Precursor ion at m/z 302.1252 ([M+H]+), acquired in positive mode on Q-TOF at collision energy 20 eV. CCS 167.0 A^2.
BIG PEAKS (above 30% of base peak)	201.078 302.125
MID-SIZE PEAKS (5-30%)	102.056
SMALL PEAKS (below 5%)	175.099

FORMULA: C14H15N5O3
SMILES: O=C(O)C1CN(C(=O)NCc2ccnc(-n3cccn3)c2)C1
NAME: 1-({[2-(1H-pyrazol-1-yl)pyridin-4-yl]methyl}carbamoyl)azetidine-3-carboxylic acid
